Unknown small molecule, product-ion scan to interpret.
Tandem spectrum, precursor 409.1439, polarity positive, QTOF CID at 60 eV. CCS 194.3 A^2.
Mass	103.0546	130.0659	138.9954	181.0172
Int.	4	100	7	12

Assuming [M+H]+, subtracting the adduct gives 409.1439 - 1.0073 = 408.1366 Da for the neutral.
Tolerance 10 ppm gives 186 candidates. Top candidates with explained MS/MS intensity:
C20H20N6O2S -0.5 ppm, 100%
C14H19F3N6O5 -0.7 ppm, 100%
C22H21ClN4O2 +3.2 ppm, 100%
Peak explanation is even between C22H21ClN4O2 and C20H20N6O2S. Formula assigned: C22H21ClN4O2 (+3.2 ppm, RDBE 14).
Fragment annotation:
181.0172 C8H6ClN2O+, loss of C14H16N2O
130.0659 C9H8N+, loss of C13H14ClN3O2; indolylmethyl (quinolinium)
Everything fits CCCN(Cc1nnc(-c2ccccc2Cl)o1)C(=O)Cc1c[nH]c2ccccc12, a C22H21ClN4O2 molecule.
